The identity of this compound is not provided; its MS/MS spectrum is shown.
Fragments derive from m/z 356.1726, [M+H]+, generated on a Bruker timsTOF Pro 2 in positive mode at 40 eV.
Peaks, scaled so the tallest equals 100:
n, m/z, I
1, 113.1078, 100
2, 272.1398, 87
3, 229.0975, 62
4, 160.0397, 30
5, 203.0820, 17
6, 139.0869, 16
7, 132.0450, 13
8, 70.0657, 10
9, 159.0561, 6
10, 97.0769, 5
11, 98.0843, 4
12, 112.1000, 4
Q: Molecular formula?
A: C18H21N5O3
Q: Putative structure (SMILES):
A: Cc1noc(C(C)N2CCN(C(=O)Cc3noc4ccccc34)CC2)n1
